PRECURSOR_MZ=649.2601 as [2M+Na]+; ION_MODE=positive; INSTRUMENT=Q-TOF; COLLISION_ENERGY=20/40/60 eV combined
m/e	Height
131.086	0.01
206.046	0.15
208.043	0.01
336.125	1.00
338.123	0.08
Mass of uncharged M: 313.1348. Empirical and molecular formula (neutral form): C15H23NO4S. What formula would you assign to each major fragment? 336.125 C15H23NNaO4S+, 206.046 C5H13NNaO4S+. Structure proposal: COCC(CS(=O)(=O)NC1CCCc2ccccc21)OC.
